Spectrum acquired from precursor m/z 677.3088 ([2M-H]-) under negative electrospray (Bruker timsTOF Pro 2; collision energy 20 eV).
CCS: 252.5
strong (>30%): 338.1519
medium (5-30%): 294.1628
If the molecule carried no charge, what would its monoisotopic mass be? 339.1583. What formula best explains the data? C19H21N3O3. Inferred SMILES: Cc1nc(C(C)C)ncc1C(=O)NC1CC(C(=O)O)c2ccccc21.
